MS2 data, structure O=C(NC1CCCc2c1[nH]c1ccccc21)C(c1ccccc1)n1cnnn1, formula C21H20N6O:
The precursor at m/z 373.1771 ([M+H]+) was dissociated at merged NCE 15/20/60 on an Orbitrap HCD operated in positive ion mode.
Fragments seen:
91.0540 2
143.0855 4
155.0728 6
168.0808 19
170.0965 100
303.1492 3
373.1765 3
